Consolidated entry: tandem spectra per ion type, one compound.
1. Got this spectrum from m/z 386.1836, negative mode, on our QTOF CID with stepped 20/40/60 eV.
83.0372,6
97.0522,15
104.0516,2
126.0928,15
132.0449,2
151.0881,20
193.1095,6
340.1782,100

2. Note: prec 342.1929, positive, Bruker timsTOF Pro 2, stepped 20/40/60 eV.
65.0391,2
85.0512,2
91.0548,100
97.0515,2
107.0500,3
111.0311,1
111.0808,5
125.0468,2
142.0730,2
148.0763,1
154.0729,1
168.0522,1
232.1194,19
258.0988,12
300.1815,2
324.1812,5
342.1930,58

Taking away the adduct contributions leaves 341.1854 from 386.1836 as [M+HCOO]-; 341.1856 from 342.1929 as [M+H]+.
Predicted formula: C18H23N5O2
Assigned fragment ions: from the [M+HCOO]- precursor, 340.1782 C18H22N5O2-, 193.1095 C9H13N4O-, 126.0928 C7H12NO-, 97.0522 C3H5N4-, 83.0372 C2H3N4-
Structure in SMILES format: CC(CC(=O)Nc1ncn(CC(=O)NCc2ccccc2)n1)C1CC1
